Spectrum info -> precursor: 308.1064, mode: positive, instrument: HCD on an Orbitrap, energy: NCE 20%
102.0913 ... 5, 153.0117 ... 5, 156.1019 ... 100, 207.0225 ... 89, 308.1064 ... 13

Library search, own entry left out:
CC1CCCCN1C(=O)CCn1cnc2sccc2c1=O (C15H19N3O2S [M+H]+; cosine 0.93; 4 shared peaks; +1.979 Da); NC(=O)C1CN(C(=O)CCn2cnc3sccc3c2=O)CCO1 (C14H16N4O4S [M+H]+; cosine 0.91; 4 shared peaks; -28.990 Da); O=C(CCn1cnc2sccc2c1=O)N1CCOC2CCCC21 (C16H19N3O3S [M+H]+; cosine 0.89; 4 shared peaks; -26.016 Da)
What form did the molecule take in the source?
[M+H]+
Uncharged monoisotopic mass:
307.0991
Molecular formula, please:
C14H17N3O3S
Give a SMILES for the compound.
C1CN(C(=O)CCn2cnc3sccc3c2=O)CC1CO
Exam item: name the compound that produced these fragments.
3-{3-[3-(hydroxymethyl)pyrrolidin-1-yl]-3-oxopropyl}-3H,4H-thieno[2,3-d]pyrimidin-4-one
